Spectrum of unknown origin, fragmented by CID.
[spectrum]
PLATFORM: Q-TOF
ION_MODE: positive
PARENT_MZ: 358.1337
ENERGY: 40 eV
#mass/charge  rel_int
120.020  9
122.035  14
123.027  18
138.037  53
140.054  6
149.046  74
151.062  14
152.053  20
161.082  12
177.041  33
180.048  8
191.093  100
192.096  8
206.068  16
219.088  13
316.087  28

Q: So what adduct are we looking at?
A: [M+H]+
Q: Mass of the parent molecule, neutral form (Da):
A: 357.1259
Q: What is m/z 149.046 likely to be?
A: C6H5N4O+
Q: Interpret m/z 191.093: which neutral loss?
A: C8H9NOS
Q: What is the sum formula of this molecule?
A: C17H19N5O2S
Q: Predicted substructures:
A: amide, thiophene, pyrazole, pyrimidine
Q: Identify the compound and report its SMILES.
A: CC(C)n1ncc2c(=O)n(CC(=O)N3CCc4sccc4C3)cnc21
